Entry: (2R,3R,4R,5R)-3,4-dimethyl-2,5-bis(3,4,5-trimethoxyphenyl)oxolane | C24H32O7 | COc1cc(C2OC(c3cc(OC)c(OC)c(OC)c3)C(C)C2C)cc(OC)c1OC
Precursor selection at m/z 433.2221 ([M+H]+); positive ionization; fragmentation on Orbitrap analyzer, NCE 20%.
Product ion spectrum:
| m/z | rel. int. |
|---|---|
| 181.0863 | 33 |
| 195.0656 | 11 |
| 195.1020 | 10 |
| 197.0812 | 12 |
| 209.1177 | 13 |
| 216.1150 | 13 |
| 247.1331 | 100 |
| 265.1436 | 47 |
